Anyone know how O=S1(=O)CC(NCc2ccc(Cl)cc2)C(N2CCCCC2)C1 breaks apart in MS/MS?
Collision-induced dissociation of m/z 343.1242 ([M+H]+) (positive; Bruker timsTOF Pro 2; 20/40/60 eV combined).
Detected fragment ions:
84.082 (2), 86.097 (5), 89.039 (6), 99.000 (3), 112.113 (4), 125.016 (100), 138.128 (28), 202.090 (21), 258.035 (9), 343.124 (43)
CCS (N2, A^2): 175.5
